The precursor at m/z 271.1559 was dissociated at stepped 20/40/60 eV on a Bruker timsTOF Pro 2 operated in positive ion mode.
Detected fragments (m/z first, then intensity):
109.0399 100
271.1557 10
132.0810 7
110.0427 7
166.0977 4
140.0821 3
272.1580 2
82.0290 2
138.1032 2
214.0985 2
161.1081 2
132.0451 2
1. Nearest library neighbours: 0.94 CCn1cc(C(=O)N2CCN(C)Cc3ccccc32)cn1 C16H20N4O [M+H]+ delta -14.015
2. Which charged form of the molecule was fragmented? [M+H]+
3. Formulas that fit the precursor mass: C7H20ClFN8 (+1.0 ppm), C15H18N4O (+2.1 ppm), C9H20F2N4O3 (-6.4 ppm), C10H24FN2O3P (-8.3 ppm); 15 CHNOPSFCl formulas within 10 ppm
4. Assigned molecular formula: C15H18N4O
5. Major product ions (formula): 166.0977 C8H12N3O+; 132.0810 C9H10N+; 109.0399 C5H5N2O+
6. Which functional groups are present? amide; tertiary amine; benzene ring; pyrazole
7. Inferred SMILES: CN1CCN(C(=O)c2cnn(C)c2)c2ccccc2C1
8. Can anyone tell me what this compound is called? 4-methyl-1-(1-methyl-1H-pyrazole-4-carbonyl)-2,3,4,5-tetrahydro-1H-1,4-benzodiazepine
